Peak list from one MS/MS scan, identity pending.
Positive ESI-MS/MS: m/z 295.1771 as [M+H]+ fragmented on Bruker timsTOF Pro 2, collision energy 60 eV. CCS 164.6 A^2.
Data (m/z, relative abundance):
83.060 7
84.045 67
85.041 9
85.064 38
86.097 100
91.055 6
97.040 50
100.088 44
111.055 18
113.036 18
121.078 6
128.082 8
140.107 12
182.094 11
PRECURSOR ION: C14H23N4O3+
FORMULA: C14H22N4O3
RDBE: 6
GROUPS: amide; lactam
SMILES: CC(C)CN1CC(C(=O)N(C)CCc2ncon2)CC1=O
